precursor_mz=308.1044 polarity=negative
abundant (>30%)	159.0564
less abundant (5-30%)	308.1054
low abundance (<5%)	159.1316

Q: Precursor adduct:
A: [M-H]-
Q: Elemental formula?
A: C17H15N3O3
Q: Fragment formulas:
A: 159.0564 C9H7N2O-
Q: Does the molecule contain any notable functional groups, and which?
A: amide, methoxy, benzene ring
Q: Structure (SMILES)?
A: c1ccc2c(=O)[nH]nc(CC(=O)Nc3ccc(OC)cc3)c2c1
Q: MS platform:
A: Bruker timsTOF Pro 2
Q: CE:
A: 20 eV
Q: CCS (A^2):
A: 178.0
